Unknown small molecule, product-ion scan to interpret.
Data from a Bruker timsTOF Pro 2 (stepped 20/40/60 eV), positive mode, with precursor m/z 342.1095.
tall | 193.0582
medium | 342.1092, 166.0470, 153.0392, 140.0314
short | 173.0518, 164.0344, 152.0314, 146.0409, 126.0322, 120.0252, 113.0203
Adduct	[M+H]+
Precursor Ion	C15H18F2N3O2S+
Formula	C15H17F2N3O2S
Rdbe	8
Groups	tertiary amine; benzene ring; pyrazole; aryl fluoride
Smiles	CC1CN(Cc2ccn(-c3ccc(F)cc3F)n2)CCS1(=O)=O
Name	4-{[1-(2,4-difluorophenyl)-1H-pyrazol-3-yl]methyl}-2-methyl-1lambda6-thiomorpholine-1,1-dione
